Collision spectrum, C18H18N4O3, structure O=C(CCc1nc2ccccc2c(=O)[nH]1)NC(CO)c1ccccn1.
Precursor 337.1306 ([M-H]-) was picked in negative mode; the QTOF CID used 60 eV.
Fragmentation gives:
145.040	28	C8H5N2O-
158.049	161	C9H6N2O-
171.057	999	C10H7N2O-
173.073	68	C10H9N2O-
199.049	27
Collision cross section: 180.5
